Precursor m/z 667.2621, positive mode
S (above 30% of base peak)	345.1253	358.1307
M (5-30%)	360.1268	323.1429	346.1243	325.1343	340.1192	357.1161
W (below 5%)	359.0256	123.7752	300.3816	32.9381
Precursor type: [2M+Na]+
MolecularFormula: C16H22N2O3S
Precursor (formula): C32H44N4NaO6S2+
Structure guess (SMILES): c1ccccc1C1CCCN1C(=O)CCN1CCCS1(=O)=O
Instrument: Bruker timsTOF Pro 2
CE: 20/40/60 eV combined
Collision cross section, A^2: 233.8
